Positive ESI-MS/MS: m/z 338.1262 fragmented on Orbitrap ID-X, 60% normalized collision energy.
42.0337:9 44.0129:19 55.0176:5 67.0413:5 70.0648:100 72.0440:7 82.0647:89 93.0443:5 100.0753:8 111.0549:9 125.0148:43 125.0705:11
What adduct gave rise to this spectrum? [M+H]+. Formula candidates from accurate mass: C16H20ClN3O3 (-1.2 ppm), C16H23Cl2F2N (+4.0 ppm), C13H20FNO8 (+4.8 ppm); 30 CHNOPSFCl formulas within 5 ppm. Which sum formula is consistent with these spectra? C16H20ClN3O3. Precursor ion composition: C16H21ClN3O3+. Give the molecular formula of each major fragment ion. 125.0705 C6H9N2O+; 125.0148 C7H6Cl+; 111.0549 C5H7N2O+; 100.0753 C5H10NO+; 82.0647 C5H8N+; 70.0648 C4H8N+; 44.0129 CH2NO+; 42.0337 C2H4N+. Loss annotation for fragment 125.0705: C10H12ClNO2. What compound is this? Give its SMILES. CC1OC2(CCN(C(=O)NCc3ccccc3Cl)CC2)NC1=O.
